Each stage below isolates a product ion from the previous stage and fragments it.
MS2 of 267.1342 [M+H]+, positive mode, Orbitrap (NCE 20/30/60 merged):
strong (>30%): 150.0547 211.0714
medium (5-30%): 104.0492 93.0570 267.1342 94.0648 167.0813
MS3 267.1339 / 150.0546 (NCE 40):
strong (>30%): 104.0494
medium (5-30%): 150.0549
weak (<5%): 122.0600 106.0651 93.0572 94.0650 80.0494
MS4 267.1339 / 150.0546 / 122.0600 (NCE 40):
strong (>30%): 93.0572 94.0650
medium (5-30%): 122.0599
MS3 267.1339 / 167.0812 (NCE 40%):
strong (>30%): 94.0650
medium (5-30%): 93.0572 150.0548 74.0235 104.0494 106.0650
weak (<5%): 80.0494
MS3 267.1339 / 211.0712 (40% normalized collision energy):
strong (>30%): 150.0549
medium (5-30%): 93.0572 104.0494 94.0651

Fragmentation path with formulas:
C13H19N2O4+, minus C5H11NO2 gives C8H8NO2+, minus CO gives C7H8NO+
C13H19N2O4+, minus C5H8O2 gives C8H11N2O2+
C13H19N2O4+, minus C4H8 gives C9H11N2O4+
Top-ranked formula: C13H18N2O4. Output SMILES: CC(C)(C)OC(=O)NC(Cc1ccncc1)C(=O)O.
